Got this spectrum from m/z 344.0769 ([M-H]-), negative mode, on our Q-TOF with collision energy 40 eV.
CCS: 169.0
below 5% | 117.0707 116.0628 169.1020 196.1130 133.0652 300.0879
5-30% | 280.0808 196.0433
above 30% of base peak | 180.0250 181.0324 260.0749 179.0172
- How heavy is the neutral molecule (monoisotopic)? 345.0846
- formula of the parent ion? C15H16F2NO4S-
- Annotate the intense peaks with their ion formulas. 280.0808 C14H15FNO2S-; 260.0749 C14H14NO2S-; 196.0433 C9H10NO2S-; 181.0324 C9H9O2S-; 179.0172 C9H7O2S-; 117.0707 C9H9-
- Fragment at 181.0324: C9H9O2S-
- Going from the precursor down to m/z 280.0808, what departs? CHFO2
- Candidate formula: C15H17F2NO4S
- rdbe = 7
- What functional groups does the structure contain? carboxylic acid; sulfonamide; benzene ring; piperidine
- SMILES: O=C(O)C1CN(S(=O)(=O)c2ccc3c(c2)CCC3)CCC1(F)F
